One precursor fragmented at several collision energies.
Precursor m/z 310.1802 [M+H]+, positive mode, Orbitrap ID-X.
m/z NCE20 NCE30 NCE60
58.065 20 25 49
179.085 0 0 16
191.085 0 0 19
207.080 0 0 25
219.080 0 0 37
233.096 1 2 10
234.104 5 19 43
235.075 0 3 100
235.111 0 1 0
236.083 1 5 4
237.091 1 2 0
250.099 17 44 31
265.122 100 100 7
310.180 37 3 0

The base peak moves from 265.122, C18H17O2+, at the lowest energy to 235.075, C16H11O2+, at the highest.
FRAGMENTS	265.122 C18H17O2+; 250.099 C17H14O2+; 235.075 C16H11O2+; 234.104 C17H14O+; 219.080 C16H11O+; 207.080 C15H11O+; 191.085 C15H11+; 179.085 C14H11+
FORMULA	C20H23NO2
CLASS	Alkaloids and derivatives > 6,6a-secoaporphines
SMILES	COc1cc(CCN(C)C)c2ccc3ccccc3c2c1OC
NAME	Atherosperminine
